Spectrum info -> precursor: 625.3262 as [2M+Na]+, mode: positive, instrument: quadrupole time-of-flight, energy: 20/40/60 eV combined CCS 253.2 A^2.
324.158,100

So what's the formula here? C18H23NO3
Assigned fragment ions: 324.158 C18H23NNaO3+
From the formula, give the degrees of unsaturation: 8
